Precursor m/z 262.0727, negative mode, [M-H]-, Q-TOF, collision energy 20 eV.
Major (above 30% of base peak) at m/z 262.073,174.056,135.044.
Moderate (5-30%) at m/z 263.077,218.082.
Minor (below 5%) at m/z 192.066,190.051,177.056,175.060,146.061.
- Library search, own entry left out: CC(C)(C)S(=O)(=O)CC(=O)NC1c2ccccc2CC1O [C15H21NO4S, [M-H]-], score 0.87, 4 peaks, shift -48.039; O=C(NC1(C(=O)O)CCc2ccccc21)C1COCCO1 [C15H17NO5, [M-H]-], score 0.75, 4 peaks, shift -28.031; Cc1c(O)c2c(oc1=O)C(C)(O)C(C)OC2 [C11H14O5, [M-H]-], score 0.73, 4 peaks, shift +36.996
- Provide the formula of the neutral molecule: C13H13NO5
- Fragment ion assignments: 218.082 C12H12NO3-, 192.066 C10H10NO3-, 174.056 C10H8NO2-, 135.044 C8H7O2-
- Best-matching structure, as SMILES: O=C(NC1(C(=O)O)CC1)c1cccc2c1OCCO2
